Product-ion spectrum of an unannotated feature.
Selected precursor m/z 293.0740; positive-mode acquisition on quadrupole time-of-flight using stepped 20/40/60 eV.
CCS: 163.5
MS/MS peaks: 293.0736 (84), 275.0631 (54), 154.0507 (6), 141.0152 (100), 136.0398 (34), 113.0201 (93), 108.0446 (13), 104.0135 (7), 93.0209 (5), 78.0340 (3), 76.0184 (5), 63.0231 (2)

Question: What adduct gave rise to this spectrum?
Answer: [M+H]+
Question: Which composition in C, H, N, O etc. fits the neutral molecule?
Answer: C14H10F2N2O3
Question: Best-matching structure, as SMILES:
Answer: COC(=O)c1ccnc(NC(=O)c2ccc(F)c(F)c2)c1
Question: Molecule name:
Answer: methyl 2-(3,4-difluorobenzamido)pyridine-4-carboxylate
